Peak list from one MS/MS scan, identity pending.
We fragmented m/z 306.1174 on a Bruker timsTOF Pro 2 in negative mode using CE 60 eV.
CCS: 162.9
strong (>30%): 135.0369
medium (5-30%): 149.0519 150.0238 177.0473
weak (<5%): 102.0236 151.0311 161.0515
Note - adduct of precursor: [M-H]-
What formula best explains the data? C14H15F2N5O
Canonical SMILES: n1cnc(CN2CCC(=O)Nc3cc(F)ccc32)n1CCF
